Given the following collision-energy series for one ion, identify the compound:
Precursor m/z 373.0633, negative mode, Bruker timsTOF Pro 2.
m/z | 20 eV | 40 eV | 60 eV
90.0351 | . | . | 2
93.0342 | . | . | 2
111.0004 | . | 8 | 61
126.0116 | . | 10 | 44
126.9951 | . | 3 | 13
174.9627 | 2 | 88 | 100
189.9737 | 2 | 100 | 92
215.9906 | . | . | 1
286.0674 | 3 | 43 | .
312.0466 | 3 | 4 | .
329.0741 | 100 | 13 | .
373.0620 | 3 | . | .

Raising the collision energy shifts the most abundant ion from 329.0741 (C14H18ClN2O3S-) to 174.9627 (C6H4ClO2S-).
{"adduct": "[M-H]-", "fragments": "329.0741 C14H18ClN2O3S-, 286.0674 C13H17ClNO2S-, 189.9737 C6H5ClNO2S-, 174.9627 C6H4ClO2S-, 126.9951 C6H4ClO-, 111.0004 C6H4Cl-", "formula": "C15H19ClN2O5S", "smiles": "C1(CC(N)=O)CCCN(S(=O)(=O)c2ccc(C(=O)O)c(Cl)c2)CC1"}
